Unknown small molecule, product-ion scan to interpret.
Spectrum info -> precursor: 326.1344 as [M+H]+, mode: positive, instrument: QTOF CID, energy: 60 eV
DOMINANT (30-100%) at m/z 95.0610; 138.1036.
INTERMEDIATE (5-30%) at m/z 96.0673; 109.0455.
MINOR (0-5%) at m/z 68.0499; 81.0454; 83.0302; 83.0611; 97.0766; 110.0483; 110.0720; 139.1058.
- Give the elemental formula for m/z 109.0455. C7H6F+
- Fragment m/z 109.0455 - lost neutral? C8H15N3O2S
- Motif-indicating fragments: 109.0455 = fluorobenzyl
- Neutral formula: C15H20FN3O2S
- double_bond_equivalents: 7
- Structure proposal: Cc1cc(F)ccc1S(=O)(=O)N(Cc1cnn(C)c1)C(C)C
